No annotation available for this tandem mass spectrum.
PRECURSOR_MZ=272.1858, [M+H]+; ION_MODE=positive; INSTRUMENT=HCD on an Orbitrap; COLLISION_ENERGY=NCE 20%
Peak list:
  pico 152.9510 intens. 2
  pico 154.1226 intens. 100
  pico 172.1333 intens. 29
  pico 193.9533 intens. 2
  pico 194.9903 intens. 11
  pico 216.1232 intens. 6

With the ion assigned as [M+H]+, the free molecule has mass 272.1858 - 1.0073 = 271.1785.
Candidates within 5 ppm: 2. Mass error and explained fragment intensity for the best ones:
C14H25NO4 +0.6 ppm, 89%
C15H21N5 -4.3 ppm, 0%
Evidence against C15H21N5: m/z 154.1226 is matched only by C9H16NO+ from C14H25NO4.
Result: C14H25NO4 explains the most MS/MS signal at +0.6 ppm, RDBE 3.
Assign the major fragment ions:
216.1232 C10H18NO4+, loss of butene (C4H8)
172.1333 C9H18NO2+, loss of C5H8O2 (Boc group as isobutene + CO2)
154.1226 C9H16NO+, loss of C5H10O3
ID: CC(C)(C)OC(=O)NCC1(CC(=O)O)CCCCC1  FORMULA: C14H25NO4
Which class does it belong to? Amino acids, peptides, and analogues
